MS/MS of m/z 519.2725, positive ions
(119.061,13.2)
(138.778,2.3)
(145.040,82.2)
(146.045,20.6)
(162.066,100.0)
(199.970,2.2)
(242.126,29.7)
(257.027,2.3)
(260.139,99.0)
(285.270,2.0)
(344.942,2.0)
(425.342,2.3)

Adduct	[2M+H]+
Formula	C14H17N3O2
Rdbe	8
Smiles	O=C(NC1CCCC(O)C1)c1ccc2[nH]cnc2c1
Instrument	Bruker timsTOF Pro 2
Collision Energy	60 eV
Ccs	233.6
